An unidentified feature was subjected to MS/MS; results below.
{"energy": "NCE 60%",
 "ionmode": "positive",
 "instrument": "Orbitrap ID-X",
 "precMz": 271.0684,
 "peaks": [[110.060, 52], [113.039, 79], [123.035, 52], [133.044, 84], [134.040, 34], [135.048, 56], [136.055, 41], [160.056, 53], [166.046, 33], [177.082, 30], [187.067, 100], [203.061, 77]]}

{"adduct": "[M+H]+", "formula": "C12H9F3N2O2", "smiles": "Cc1nn(-c2cccc(F)c2)c(C(F)F)c1C(=O)O"}
